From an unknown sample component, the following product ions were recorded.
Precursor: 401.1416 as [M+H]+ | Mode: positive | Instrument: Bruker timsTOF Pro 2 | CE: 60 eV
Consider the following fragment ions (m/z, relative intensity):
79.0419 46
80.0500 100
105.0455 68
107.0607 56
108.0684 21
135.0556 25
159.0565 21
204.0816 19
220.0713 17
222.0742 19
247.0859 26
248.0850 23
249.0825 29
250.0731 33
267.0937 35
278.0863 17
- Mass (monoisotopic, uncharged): 400.1336
- Can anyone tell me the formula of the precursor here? C23H18FN4O2+
- Which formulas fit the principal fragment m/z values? 267.0937 C16H12FN2O+, 107.0607 C6H7N2+, 80.0500 C5H6N+
- What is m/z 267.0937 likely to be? C16H12FN2O+
- Name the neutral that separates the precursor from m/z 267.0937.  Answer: C7H6N2O
- What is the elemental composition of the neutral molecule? C23H17FN4O2
- Count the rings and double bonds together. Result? 17
- Contained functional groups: lactam; phenol; benzene ring; pyridine; pyrazole; aryl fluoride
- SMILES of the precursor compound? O=C1c2[nH]nc(-c3ccccc3O)c2C(c2ccccc2F)N1Cc1ccncc1
